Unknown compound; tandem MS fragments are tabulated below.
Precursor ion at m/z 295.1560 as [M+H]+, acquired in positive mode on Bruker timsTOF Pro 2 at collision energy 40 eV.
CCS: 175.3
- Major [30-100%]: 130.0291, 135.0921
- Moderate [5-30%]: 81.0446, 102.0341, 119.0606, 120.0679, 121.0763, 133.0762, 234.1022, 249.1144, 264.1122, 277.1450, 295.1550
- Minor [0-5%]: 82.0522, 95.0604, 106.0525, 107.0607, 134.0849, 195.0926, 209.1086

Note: [M+H]+ assumed; M = 295.1560 - 1.0073 = 294.1487 Da.
Only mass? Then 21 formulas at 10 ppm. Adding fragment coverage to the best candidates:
C14H19FN4O2 -1.6 ppm, 92%
C17H18N4O +2.3 ppm, 100%
C15H23N2O2P -3.4 ppm, 90%
C10H15FN10 +7.5 ppm, 59%
C14H22N4OS -9.2 ppm, 80%
We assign C17H18N4O, which fits the MS/MS peaks best (+2.3 ppm; RDBE = 11).
Going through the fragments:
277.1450 C17H17N4+, loss of water (H2O)
264.1122 C16H14N3O+, loss of methylamine (CH5N)
249.1144 C15H13N4+, loss of C2H6O
234.1022 C15H12N3+, loss of C2H7NO
135.0921 C8H11N2+, loss of C9H8N2O
130.0291 C8H4NO+, loss of C9H15N3
121.0763 C7H9N2+, loss of C10H10N2O
120.0679 C7H8N2+, loss of C10H11N2O
102.0341 C7H4N+, loss of C10H15N3O
The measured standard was 3-cyano-N-({5H,6H,7H,8H-imidazo[1,2-a]pyridin-7-yl}methyl)-N-methylbenzamide (C17H18N4O), SMILES C(C1CCn2ccnc2C1)N(C)C(=O)c1cccc(C#N)c1.
Isomers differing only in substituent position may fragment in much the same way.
